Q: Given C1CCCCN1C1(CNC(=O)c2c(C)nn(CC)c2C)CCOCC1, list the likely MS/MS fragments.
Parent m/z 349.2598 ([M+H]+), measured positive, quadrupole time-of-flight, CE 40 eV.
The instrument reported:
264.172:5
151.088:100
123.056:11
86.097:5
Ion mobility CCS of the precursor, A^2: 187.3
